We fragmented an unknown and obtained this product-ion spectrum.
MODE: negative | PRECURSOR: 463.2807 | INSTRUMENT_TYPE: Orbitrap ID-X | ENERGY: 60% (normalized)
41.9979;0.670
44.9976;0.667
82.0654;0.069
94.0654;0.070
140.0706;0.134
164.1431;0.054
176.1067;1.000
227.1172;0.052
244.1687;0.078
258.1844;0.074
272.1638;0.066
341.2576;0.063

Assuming [M+HCOO]-, subtracting the adduct gives 463.2807 - 44.9982 = 418.2825 Da for the neutral.
18 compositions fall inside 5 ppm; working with C24H38N2O4 (-1.6 ppm; RDBE 7).
Explained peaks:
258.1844 C17H24NO-, loss of C8H15NO5
244.1687 C16H22NO-, loss of C9H17NO5
176.1067 C11H14NO-, loss of C14H25NO5
140.0706 C7H10NO2-, loss of C18H29NO4
94.0654 C6H8N-, loss of C19H31NO6
44.9976 CHO2-, loss of C24H38N2O4
41.9979 CNO-, loss of C24H39NO5; cyanate
Portions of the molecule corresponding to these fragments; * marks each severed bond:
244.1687 *C(CC(C)C)NC(=O)c1ccc(C(C)(C)C)cc1
176.1067 *NC(=O)c1ccc(C(C)(C)C)cc1
We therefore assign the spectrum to COC(=O)C(CC(C)C)NC(=O)C(CC(C)C)NC(=O)c1ccc(C(C)(C)C)cc1, a compound of formula C24H38N2O4.
